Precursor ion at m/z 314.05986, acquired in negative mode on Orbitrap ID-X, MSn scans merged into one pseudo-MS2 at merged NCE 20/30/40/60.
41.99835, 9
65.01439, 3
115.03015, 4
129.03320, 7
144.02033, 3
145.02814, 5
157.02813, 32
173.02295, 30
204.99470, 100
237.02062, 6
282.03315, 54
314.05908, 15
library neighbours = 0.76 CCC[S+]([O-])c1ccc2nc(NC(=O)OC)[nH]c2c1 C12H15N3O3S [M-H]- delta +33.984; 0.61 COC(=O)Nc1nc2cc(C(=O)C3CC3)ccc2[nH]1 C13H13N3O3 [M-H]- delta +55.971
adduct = [M-H]-
formula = C15H13N3O3S
precursor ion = C15H12N3O3S-
fragments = 282.03315 C14H8N3O2S-; 204.99470 C8H3N3O2S-; 173.02295 C8H3N3O2-; 157.02813 C8H3N3O-; 41.99835 CNO-
diagnostic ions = 41.99835 = cyanate
rdbe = 11
class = Benzimidazoles
smiles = COC(=O)Nc1nc2ccc([S+]([O-])c3ccccc3)cc2[nH]1
